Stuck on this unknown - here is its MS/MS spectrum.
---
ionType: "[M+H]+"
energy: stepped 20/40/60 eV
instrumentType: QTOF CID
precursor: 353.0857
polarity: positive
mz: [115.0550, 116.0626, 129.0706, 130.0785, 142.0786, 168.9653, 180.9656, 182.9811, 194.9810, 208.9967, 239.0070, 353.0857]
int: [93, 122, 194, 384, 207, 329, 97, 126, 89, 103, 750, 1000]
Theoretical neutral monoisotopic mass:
352.0786
Annotated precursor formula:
C16H22BrN2O2+
Formula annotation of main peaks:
239.0070 C11H12BrO+; 208.9967 C10H10Br+; 182.9811 C8H8Br+; 180.9656 C8H6Br+; 168.9653 C7H6Br+; 142.0786 C11H10+; 130.0785 C10H10+; 129.0706 C10H9+
Fragment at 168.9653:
C7H6Br+
Which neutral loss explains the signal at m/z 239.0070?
C5H10N2O
Formula:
C16H21BrN2O2
Double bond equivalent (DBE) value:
7
Annotated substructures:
amide; primary amine; benzene ring; pyrrolidine; aryl bromide
Putative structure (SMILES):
NC1CCN(C(=O)C2(c3cccc(Br)c3)CCOCC2)C1
